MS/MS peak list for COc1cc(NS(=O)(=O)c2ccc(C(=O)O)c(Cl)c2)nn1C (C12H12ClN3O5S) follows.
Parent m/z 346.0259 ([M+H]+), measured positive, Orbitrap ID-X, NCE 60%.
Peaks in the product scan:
42.034/3, 67.029/2 = C3H3N2+, 70.029/72, 75.001/3, 84.045/25, 112.051/100 = C4H6N3O+, 126.067/7 = C5H8N3O+, 127.074/24
